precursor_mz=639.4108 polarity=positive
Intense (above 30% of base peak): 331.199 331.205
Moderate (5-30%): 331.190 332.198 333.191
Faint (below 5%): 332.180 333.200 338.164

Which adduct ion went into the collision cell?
[2M+Na]+
Elemental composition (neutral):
C17H28N2O3
Fragmentation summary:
331.199 C17H28N2NaO3+
MS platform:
Bruker timsTOF Pro 2
CE:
20 eV
Collision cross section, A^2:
259.8
